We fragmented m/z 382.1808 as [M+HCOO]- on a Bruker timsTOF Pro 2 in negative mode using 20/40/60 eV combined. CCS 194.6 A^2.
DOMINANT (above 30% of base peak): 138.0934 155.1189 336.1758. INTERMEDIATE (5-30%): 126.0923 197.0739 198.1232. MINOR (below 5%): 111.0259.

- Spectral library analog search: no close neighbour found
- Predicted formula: C17H27N3O2S
- Contained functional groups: amide, urea, thiophene
- SMILES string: Cc1ccc(CC(C)NC(=O)NCCC(=O)NC2CCCC2)s1
- Give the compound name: N-cyclopentyl-3-({[1-(5-methylthiophen-2-yl)propan-2-yl]carbamoyl}amino)propanamide
